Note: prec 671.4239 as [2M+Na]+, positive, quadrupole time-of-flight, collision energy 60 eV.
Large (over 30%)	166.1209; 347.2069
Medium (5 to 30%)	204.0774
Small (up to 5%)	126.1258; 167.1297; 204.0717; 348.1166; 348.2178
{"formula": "C16H28N4O3", "fragments": "204.0774 C10H10N3O2+; 167.1297 C8H15N4+; 166.1209 C8H17NNaO+", "smiles": "CN(CC1CCCCC1O)C(=O)NCCc1nc(C(C)C)no1"}
